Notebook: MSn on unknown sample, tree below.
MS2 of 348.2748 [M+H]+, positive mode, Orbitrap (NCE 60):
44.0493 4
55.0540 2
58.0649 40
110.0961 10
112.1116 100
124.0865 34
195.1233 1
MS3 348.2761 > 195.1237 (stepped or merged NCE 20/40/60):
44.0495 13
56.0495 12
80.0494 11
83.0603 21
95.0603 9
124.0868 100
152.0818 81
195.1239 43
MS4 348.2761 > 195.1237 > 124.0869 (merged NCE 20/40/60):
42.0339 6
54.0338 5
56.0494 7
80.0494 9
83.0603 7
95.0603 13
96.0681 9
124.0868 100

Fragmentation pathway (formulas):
C19H34N5O+ -(C10H19N)-> C9H15N4O+ -(C3H5NO)-> C6H10N3+
formula	C19H33N5O
name	2-{3-[(azepan-1-yl)methyl]piperidin-1-yl}-N-(1,3-dimethyl-1H-pyrazol-5-yl)acetamide
smiles	C1CCN(CC(=O)Nc2cc(C)nn2C)CC1CN1CCCCCC1
